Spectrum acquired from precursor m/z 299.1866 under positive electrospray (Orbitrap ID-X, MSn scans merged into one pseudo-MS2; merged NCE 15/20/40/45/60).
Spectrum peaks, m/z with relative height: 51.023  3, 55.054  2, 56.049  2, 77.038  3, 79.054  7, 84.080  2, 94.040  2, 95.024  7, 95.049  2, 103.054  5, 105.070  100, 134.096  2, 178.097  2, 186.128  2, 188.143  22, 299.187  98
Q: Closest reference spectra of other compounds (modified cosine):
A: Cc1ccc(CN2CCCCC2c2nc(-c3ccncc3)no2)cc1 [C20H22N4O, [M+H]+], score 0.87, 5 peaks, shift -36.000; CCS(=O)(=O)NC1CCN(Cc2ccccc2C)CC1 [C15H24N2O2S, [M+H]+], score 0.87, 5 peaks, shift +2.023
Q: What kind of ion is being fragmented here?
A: [M+H]+
Q: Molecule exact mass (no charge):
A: 298.1794
Q: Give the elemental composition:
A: C17H22N4O
Q: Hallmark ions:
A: 77.038 = phenyl
Q: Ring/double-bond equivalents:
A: 9
Q: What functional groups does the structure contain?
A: amide, tertiary amine, benzene ring, piperidine, pyrazole
Q: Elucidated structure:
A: O=C(NC1CCN(CCc2ccccc2)CC1)c1ccn[nH]1
